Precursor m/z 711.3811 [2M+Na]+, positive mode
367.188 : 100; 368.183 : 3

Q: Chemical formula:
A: C17H24N6O2
Q: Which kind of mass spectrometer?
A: Bruker timsTOF Pro 2
Q: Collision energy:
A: 40 eV
Q: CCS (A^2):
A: 268.4
